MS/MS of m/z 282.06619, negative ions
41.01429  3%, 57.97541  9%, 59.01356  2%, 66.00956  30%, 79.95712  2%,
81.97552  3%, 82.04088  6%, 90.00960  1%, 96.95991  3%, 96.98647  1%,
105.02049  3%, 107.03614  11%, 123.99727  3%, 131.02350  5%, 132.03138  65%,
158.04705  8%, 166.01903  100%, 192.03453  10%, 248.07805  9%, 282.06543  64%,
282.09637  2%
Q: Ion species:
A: [M-H]-
Q: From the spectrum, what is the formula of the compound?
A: C10H13N5O3S
Q: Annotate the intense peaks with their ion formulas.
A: 192.03453 C7H6N5S-; 166.01903 C5H4N5S-; 132.03138 C5H2N5-
Q: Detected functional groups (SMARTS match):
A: alcohol; thiol; imidazole; pyrimidine
Q: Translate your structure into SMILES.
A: Nc1nc(S)c2ncn(C3CC(O)C(CO)O3)c2n1
Q: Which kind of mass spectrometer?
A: Orbitrap ID-X, MSn scans merged into one pseudo-MS2
Q: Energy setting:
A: merged NCE 20/30/40/60
